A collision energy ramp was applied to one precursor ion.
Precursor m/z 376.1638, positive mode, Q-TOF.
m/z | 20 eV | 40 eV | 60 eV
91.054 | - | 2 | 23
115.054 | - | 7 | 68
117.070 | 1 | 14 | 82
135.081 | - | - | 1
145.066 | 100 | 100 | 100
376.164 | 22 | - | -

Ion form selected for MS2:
[M+H]+
Determine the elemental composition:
C20H20F3N3O
Annotated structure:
O=C(c1ccc2c(c1)CCC2)N1CCN(c2ccc(C(F)(F)F)cn2)CC1
